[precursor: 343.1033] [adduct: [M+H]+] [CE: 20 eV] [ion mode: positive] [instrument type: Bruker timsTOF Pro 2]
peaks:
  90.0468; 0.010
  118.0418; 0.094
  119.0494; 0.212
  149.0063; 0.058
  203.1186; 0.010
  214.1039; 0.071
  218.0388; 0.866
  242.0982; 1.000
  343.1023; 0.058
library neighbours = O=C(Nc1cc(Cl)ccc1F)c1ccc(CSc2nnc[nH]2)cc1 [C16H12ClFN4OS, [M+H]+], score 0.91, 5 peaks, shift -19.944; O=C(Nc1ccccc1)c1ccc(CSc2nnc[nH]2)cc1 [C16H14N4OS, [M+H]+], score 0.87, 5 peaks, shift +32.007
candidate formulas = C19H19ClN2S (+0.8 ppm), C15H18O9 (+2.8 ppm), C17H15FN4OS (+2.8 ppm), C10H18F4O8 (+6.6 ppm), C13H17F3O7 (+9.9 ppm); 89 CHNOPSFCl formulas within 10 ppm
formula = C17H15FN4OS
smiles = c1(C)ccc(NC(=O)c2ccc(CSc3nnc[nH]3)cc2)c(F)c1
